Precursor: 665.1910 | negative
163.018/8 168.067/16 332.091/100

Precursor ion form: [2M-H]-
What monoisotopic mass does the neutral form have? 333.0988
Deduce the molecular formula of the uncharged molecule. C15H15F4NO3
Assign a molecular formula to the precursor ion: C30H29F8N2O6-
Which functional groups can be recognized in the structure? carboxylic acid, amide, benzene ring, trifluoromethyl, aryl fluoride
Tentative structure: O=C(NC1CCC(C(=O)O)CC1)c1cccc(C(F)(F)F)c1F
MS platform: Bruker timsTOF Pro 2
Collision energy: 20/40/60 eV combined
Collision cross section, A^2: 242.1
